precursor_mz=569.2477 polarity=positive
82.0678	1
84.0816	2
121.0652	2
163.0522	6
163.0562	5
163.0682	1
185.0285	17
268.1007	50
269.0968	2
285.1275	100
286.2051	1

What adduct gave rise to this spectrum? [2M+H]+. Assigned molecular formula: C13H20N2O3S. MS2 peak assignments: 268.1007 C13H18NO3S+, 163.0522 C5H11N2O2S+. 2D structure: COc1ccc(S(=O)(=O)N2CCCC2CN)c(C)c1. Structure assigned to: 1-[1-(4-methoxy-2-methylbenzenesulfonyl)pyrrolidin-2-yl]methanamine. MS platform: Bruker timsTOF Pro 2. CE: 40 eV. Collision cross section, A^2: 237.7.
